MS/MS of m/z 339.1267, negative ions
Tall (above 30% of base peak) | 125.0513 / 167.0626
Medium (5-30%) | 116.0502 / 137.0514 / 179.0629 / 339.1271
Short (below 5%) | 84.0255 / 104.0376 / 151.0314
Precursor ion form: [M-H]-
Chemical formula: C18H17FN4O2
Note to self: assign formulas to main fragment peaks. 179.0629 C9H8FN2O-; 167.0626 C8H8FN2O-; 151.0314 C7H4FN2O-; 137.0514 C7H6FN2-; 125.0513 C6H6FN2-; 116.0502 C8H6N-
Count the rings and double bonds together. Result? 12
What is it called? N-(3-{[(5-benzyl-1,3,4-oxadiazol-2-yl)methyl]amino}-4-fluorophenyl)acetamide
In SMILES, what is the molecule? CC(=O)Nc1ccc(F)c(NCc2nnc(Cc3ccccc3)o2)c1
MS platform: Bruker timsTOF Pro 2
Which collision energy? stepped 20/40/60 eV
Collision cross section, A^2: 176.6
